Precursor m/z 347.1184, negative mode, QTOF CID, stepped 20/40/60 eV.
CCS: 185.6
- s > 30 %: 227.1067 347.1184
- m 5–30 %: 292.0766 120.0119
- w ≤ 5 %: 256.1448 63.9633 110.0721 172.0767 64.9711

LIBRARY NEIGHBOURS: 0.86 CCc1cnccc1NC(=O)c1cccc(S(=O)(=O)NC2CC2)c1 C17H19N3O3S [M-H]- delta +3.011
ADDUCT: [M-H]-
CANDIDATE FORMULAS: C16H20N4O3S (+0.2 ppm), C13H27ClFO5P (-3.4 ppm), C11H20F4N4O2S (+3.9 ppm), C18H18F2N2O3 (-8.3 ppm); 85 CHNOPSFCl formulas within 10 ppm
FORMULA: C16H20N4O3S
FRAGMENTS: 292.0766 C13H14N3O3S-, 120.0119 C3H6NO2S-
RDBE: 9
GROUPS: amide, sulfonamide, benzene ring, pyrazole
SMILES: Cc1cc(NC(=O)c2cc(S(=O)(=O)NC3CC3)ccc2C)n(C)n1
